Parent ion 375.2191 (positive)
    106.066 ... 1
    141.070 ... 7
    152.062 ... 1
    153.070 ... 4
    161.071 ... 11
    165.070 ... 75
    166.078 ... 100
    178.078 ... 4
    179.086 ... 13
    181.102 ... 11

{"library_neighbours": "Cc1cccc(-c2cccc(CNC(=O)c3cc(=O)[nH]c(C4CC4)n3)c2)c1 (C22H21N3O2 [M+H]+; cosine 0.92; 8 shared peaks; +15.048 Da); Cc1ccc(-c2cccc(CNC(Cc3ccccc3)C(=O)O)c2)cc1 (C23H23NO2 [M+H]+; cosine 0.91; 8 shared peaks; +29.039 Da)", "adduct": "[M+H]+", "formula": "C23H26N4O", "precursor_ion": "C23H27N4O+", "groups": "amide, secondary amine, benzene ring, pyrazole", "smiles": "Cc1ccccc1-c1ccccc1CNCC1CCn2ncc(C(N)=O)c2C1", "name": "5-{[({2'-methyl-[1,1'-biphenyl]-2-yl}methyl)amino]methyl}-4H,5H,6H,7H-pyrazolo[1,5-a]pyridine-3-carboxamide", "instrument": "Bruker timsTOF Pro 2", "collision_energy": "60 eV", "ccs": "186.9"}
